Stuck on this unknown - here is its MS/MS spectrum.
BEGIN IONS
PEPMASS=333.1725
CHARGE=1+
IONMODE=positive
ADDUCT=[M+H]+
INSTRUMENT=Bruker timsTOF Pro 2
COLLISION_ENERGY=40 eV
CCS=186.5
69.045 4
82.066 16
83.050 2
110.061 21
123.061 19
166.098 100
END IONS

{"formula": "C17H21FN4O2", "smiles": "Cc1noc(C2CCN(CC(=O)NCc3ccc(C)c(F)c3)C2)n1"}
